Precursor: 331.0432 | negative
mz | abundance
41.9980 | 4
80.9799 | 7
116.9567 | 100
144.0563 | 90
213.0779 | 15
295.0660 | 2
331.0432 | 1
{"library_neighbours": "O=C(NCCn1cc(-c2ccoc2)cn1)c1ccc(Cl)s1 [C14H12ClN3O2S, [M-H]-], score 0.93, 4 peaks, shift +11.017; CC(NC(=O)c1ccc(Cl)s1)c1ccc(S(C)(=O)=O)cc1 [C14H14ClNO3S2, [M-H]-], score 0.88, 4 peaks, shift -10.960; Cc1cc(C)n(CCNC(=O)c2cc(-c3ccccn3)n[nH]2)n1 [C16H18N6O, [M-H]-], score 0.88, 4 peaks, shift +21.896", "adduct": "[M-H]-", "neutral_mass": "332.0499", "formula": "C15H13ClN4OS", "fragments": "213.0779 C11H9N4O-; 144.0563 C8H6N3-; 116.9567 C4H2ClS-; 80.9799 C4HS-; 41.9980 CNO-", "rdbe": "11", "smiles": "O=C(NCCn1ccc(-c2ccncc2)n1)c1ccc(Cl)s1", "instrument": "Orbitrap ID-X", "collision_energy": "NCE 30%"}
